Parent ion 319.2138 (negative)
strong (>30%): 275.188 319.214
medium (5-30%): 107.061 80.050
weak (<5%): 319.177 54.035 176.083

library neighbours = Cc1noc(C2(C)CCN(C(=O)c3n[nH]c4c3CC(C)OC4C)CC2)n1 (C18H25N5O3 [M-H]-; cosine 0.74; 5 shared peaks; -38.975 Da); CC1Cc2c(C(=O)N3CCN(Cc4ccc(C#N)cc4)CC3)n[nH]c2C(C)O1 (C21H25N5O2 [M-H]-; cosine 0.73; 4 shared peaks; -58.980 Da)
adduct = [M-H]-
neutral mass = 320.2212
formula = C17H28N4O2
precursor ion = C17H27N4O2-
fragments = 275.188 C15H23N4O-, 107.061 C6H7N2-, 80.050 C5H6N-
smiles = CC(C)CN1CCN(C(=O)c2n[nH]c3c2CC(C)OC3C)CC1
instrument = Orbitrap ID-X, MSn scans merged into one pseudo-MS2
collision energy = merged NCE 20/40/45/60
